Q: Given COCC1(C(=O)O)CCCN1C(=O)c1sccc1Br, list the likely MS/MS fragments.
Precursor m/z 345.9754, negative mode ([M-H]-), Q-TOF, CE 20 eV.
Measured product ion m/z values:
**Intense (>30%)** 78.920 [Br-] / 190.034 [C10H8NOS-] / 269.959 [C10H9BrNOS-]
**Moderate (5-30%)** 160.907 [C4H2BrS-] / 218.913 / 345.976 [C12H13BrNO4S-]
Ion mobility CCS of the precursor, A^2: 163.2
